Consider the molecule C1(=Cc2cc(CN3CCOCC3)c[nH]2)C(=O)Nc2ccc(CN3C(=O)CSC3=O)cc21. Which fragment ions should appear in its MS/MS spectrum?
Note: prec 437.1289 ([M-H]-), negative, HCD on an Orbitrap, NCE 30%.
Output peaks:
(115.981 37); (320.139 100); (350.059 2)
